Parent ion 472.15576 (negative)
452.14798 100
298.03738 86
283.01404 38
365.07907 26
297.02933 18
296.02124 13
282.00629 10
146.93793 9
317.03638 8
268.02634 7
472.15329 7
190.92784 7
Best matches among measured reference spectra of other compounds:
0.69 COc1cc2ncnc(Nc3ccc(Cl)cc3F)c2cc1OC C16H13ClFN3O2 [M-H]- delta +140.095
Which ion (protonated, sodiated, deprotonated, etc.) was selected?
[M-H]-
Monoisotopic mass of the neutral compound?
473.1630
Formula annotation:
C23H25ClFN5O3
Which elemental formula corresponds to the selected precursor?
C23H24ClFN5O3-
Molecule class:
Carboxylic acids and derivatives / Amino acids, peptides, and analogues
Compound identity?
Sapitinib
2D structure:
c1ccc(Cl)c(F)c1Nc1ncnc2cc(OC)c(OC3CCN(CC(=O)NC)CC3)cc12
Instrument:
Orbitrap ID-X
Which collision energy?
NCE 30%
